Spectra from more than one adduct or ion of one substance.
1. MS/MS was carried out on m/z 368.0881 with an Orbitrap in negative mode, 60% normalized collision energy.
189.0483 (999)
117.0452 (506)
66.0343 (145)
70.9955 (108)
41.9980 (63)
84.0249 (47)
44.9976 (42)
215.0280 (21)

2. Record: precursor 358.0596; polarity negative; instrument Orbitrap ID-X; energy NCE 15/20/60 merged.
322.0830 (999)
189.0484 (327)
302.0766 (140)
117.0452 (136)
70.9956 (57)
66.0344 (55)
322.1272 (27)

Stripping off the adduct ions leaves 323.0899 from 368.0881 as [M+HCOO]-, 323.0902 from 358.0596 as [M+Cl]-.
Question: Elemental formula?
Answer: C15H15F2N3OS
Question: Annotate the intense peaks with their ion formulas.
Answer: from the [M+HCOO]- precursor, 117.0452 C7H5N2-; 84.0249 C4H3FN-; 66.0343 C4H4N-; 41.9980 CNO-
Question: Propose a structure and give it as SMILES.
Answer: Cc1csc(-c2ccc(NC(=O)N3CCC(F)(F)C3)cc2)n1
